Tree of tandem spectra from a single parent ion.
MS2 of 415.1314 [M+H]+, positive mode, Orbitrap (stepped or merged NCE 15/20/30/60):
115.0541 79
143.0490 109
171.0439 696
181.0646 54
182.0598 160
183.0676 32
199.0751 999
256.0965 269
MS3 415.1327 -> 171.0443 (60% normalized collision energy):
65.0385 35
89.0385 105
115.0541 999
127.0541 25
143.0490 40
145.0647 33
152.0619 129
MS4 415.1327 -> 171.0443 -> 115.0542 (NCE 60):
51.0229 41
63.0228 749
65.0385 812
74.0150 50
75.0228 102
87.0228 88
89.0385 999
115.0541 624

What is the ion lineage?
C21H23N2O5S+ -(C10H16N2O3S)-> C11H7O2+ -(C2O2)-> C9H7+
FORMULA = C21H22N2O5S
SMILES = N(C(=O)c1c(OCC)ccc2ccccc12)C1C(=O)N2C1SC(C)(C)C2C(=O)O
NAME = nafcillin
